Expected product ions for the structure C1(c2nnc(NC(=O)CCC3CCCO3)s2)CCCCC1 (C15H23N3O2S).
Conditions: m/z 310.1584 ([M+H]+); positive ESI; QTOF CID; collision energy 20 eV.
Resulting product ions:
{x=85.029, ab=5, label=C4H5O2+; x=85.051, ab=7, label=C4H7NO+; x=127.076, ab=69, label=C7H11O2+; x=184.091, ab=91, label=C8H14N3S+; x=231.125, ab=67; x=310.159, ab=100, label=C15H24N3O2S+}
Ion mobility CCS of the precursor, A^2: 175.6
